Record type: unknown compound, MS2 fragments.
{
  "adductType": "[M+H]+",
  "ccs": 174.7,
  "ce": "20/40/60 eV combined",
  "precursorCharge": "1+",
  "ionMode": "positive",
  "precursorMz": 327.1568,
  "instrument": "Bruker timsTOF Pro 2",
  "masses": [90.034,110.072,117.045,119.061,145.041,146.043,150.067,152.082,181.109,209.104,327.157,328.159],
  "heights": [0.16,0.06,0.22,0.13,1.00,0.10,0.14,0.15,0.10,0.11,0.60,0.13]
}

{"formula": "C16H18N6O2", "smiles": "CN(CC1OCCC1c1ncn[nH]1)C(=O)c1cnc2ccccn12", "name": "N-methyl-N-{[(2S,3S)-3-(1H-1,2,4-triazol-5-yl)oxolan-2-yl]methyl}imidazo[1,2-a]pyridine-3-carboxamide"}
